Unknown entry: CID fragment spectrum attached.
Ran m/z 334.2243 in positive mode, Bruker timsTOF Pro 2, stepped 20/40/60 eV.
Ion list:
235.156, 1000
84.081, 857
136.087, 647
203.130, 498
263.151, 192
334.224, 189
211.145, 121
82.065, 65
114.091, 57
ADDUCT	[M+H]+
FORMULA	C17H27N5O2
SMILES	COC1CC(C(=O)N2CCCC2)N(Cc2nnc3n2CCCC3)C1
